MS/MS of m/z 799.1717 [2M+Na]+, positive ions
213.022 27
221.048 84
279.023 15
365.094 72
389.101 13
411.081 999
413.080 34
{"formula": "C19H20N2O3S2", "name": "N,N-dimethyl-3-({[(5-phenyl-1,2-oxazol-3-yl)methyl]sulfanyl}methyl)benzene-1-sulfonamide", "smiles": "CN(C)S(=O)(=O)c1cccc(CSCc2cc(-c3ccccc3)on2)c1", "instrument": "Bruker timsTOF Pro 2", "collision_energy": "60 eV", "ccs": "268.2"}
